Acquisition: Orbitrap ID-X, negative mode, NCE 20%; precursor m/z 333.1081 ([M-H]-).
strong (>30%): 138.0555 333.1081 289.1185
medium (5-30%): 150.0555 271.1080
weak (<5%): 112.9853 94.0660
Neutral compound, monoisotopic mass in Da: 334.1165. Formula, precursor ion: C16H17N2O6-. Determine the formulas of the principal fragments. 289.1185 C15H17N2O4-, 150.0555 C8H8NO2-, 138.0555 C7H8NO2-. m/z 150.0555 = C8H8NO2-. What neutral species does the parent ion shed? CO2 (carbon dioxide) to 289.1185. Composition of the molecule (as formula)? C16H18N2O6. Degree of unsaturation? 9. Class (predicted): Amino acids, peptides, and analogues. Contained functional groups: carboxylic acid, amide, methoxy, primary amine, benzene ring. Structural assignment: O(C)c1cccc(C(=O)NC2CC(N)(C(=O)O)C3C(C(=O)O)C23)c1.
